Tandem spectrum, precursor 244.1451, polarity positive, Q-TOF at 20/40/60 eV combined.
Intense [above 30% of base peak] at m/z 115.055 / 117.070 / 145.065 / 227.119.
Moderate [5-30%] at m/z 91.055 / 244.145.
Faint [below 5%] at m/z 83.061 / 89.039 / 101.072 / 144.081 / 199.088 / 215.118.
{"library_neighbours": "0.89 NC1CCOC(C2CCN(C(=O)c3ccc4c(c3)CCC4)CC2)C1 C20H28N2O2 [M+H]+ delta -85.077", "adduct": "[M+H]+", "formula": "C14H17N3O", "neutral_losses": "H3N (ammonia) to 227.119", "groups": "primary amine, benzene ring", "smiles": "C1CCc2ccc(-c3nc(CCCN)no3)cc21", "name": "3-[5-(2,3-dihydro-1H-inden-5-yl)-1,2,4-oxadiazol-3-yl]propan-1-amine"}
